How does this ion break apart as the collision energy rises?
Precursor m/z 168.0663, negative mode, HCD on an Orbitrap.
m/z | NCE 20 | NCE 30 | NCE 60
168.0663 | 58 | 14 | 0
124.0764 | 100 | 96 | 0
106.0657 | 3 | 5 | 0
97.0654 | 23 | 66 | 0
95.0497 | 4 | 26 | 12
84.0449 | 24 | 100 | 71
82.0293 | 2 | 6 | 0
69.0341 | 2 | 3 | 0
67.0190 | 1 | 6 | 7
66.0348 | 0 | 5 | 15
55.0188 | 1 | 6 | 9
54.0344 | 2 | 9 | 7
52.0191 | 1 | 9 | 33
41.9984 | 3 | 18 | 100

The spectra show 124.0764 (C7H10NO-) as the strongest signal at low energy, with 41.9984 (CNO-) taking its place at high energy.
Question: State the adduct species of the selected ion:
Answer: [M-H]-
Question: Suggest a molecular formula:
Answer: C8H11NO3
Question: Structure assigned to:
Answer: 1-(cyclopropylcarbamoyl)cyclopropane-1-carboxylic acid
Question: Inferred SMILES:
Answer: O=C(O)C1(C(=O)NC2CC2)CC1
